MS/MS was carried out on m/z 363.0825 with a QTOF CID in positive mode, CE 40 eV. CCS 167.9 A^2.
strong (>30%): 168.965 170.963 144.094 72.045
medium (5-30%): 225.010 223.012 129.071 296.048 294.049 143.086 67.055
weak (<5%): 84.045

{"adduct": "[M+H]+", "neutral_mass": "362.0742", "precursor_ion": "C16H20BrN4O+", "fragments": "294.049 C14H17BrNO+; 223.012 C11H12Br+; 168.965 C7H6Br+; 144.094 C11H12+; 143.086 C11H11+; 129.071 C10H9+; 72.045 C3H6NO+; 67.055 C5H7+", "formula": "C16H19BrN4O", "rdbe": "9", "groups": "amide, benzene ring, aryl bromide", "smiles": "O=C(CCn1cncn1)NCC1(c2ccc(Br)cc2)CCC1", "name": "N-{[1-(4-bromophenyl)cyclobutyl]methyl}-3-(1H-1,2,4-triazol-1-yl)propanamide"}
